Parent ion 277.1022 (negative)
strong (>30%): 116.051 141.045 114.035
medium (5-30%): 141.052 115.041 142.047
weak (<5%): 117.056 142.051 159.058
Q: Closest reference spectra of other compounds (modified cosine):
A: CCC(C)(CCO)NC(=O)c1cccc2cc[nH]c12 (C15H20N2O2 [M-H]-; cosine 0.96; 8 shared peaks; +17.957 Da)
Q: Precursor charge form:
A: [M-H]-
Q: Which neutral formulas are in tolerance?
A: C22H14 (-0.3 ppm), C7H18N8S2 (-0.4 ppm), C14H18N2O2S (+2.1 ppm), C9H13F3N6O (-2.9 ppm), C13H23ClO2S (-4.5 ppm); 27 CHNOPSFCl formulas within 10 ppm
Q: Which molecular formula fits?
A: C14H18N2O2S
Q: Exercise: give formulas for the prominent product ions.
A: 141.045 C9H5N2-, 116.051 C8H6N-, 114.035 C8H4N-
Q: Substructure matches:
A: amide; alcohol; thioether; benzene ring; indole
Q: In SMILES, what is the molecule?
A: CSC(CO)C(C)NC(=O)c1cccc2cc[nH]c12
Q: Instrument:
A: Bruker timsTOF Pro 2
Q: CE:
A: 60 eV
Q: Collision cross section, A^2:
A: 162.4
